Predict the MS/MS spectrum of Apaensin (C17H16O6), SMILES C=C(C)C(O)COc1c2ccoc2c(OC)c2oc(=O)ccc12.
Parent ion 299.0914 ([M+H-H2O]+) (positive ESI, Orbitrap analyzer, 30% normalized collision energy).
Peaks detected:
peak_mz | height
175.039 | 9
203.034 | 10
215.034 | 7
216.042 | 11
229.050 | 6
231.029 | 100
